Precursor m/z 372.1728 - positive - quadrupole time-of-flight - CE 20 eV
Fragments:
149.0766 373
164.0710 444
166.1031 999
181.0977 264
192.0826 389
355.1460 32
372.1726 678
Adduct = [M+H]+
Formula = C20H22FN3O3
Smiles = C(=O)(NCc1cccc(OCC(N)=O)c1)N1CCCC1c1cccc(F)c1
